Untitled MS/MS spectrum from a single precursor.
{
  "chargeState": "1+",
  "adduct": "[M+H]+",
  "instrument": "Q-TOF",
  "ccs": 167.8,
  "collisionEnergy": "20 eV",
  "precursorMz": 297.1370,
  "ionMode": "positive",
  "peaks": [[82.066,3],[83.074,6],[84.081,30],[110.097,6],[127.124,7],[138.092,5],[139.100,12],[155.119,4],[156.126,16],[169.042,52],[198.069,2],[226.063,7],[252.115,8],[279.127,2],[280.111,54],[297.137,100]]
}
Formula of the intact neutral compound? C15H21ClN2O2
Functional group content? amide; primary amine; benzene ring; piperidine; aryl chloride
Any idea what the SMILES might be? Cc1ccc(Cl)c(OC(C)C(=O)N2CCC(N)CC2)c1
